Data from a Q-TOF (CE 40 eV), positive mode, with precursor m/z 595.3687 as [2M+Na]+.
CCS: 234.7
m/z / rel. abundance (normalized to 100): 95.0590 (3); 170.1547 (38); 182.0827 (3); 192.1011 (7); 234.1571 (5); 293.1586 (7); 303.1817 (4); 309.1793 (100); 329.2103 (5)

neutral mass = 286.1893
formula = C14H26N2O4
smiles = CC1CN(C(C(=O)NC(C)C(=O)O)C(C)C)CC(C)O1
